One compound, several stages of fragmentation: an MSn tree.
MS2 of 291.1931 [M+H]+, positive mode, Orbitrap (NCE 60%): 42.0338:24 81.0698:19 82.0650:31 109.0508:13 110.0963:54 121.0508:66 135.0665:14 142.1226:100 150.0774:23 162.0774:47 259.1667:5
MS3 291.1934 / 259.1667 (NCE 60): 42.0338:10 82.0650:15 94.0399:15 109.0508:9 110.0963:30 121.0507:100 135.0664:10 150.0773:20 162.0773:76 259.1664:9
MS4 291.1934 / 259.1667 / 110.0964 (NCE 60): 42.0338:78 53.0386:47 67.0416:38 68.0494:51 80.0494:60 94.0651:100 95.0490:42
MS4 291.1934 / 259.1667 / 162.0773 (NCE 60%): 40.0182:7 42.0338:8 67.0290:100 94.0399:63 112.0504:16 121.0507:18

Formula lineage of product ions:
C14H23N6O+, minus CH4O gives C13H19N6+, minus C6H7N5 gives C7H12N+
C14H23N6O+, minus CH4O gives C13H19N6+, minus C6H11N gives C7H8N5+
1. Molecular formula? C14H22N6O
2. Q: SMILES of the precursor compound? COCC1(CNc2nccn3c(C)nnc23)CCNCC1
